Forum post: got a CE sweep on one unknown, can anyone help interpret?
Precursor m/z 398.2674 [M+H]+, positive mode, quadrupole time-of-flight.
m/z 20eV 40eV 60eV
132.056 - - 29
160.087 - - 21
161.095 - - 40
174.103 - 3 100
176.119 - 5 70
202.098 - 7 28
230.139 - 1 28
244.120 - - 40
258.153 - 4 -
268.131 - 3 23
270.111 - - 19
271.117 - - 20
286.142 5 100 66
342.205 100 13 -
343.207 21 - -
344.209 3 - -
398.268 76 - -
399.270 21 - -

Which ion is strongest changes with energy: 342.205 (C17H24N7O+) at the low end, 174.103 (C10H12N3+) at the high end.
- Major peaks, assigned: 342.205 C17H24N7O+; 286.142 C13H16N7O+; 268.131 C13H14N7+; 202.098 C11H12N3O+; 176.119 C10H14N3+; 174.103 C10H12N3+
- Anyone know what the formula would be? C21H31N7O
- SMILES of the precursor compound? Cc1nn(C(C)(C)C)c2nc(C(C)C)cc(C(=O)Nc3ncnn3C(C)(C)C)c12
